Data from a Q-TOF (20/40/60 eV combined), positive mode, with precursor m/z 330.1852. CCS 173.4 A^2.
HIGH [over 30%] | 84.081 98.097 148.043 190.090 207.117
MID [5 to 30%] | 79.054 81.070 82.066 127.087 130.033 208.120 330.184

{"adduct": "[M+H]+", "formula": "C15H27N3O3S", "smiles": "C#CC(NC(=O)NC1CCN(S(=O)(=O)C(C)C)CC1)C(C)C"}
